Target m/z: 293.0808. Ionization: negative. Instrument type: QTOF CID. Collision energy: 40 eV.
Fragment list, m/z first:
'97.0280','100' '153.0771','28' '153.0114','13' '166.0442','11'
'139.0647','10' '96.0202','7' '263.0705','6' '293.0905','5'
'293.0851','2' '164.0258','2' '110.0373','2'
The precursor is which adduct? [M-H]-. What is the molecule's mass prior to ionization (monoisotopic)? 294.0884. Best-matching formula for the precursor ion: C13H14ClN4O2-. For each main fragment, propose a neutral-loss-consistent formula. 263.0705 C12H12ClN4O-; 166.0442 C9H9ClN-; 153.0771 C6H9N4O-; 153.0114 C8H6ClO-; 96.0202 C3H2N3O-. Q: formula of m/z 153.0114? C8H6ClO-. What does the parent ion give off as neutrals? CH2O (formaldehyde) to 263.0705. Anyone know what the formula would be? C13H15ClN4O2. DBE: 8. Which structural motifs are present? tertiary amine, benzene ring, morpholine, aryl chloride. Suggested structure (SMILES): O=c1nc(CN2CCOC(c3ccc(Cl)cc3)C2)[nH][nH]1. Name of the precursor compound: 5-{[(2R)-2-(4-chlorophenyl)morpholin-4-yl]methyl}-2,3-dihydro-1H-1,2,4-triazol-3-one.
